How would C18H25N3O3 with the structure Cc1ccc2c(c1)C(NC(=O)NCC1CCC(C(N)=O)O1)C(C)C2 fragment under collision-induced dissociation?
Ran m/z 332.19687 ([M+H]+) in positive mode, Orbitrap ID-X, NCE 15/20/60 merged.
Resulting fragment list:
56.04963	17
82.06535	7
83.04934	10
98.06035	14
100.07594	10
105.07027	15
126.05532	10
128.07099	9
130.07829	10
145.10034	65
171.07665	100
188.10314	47
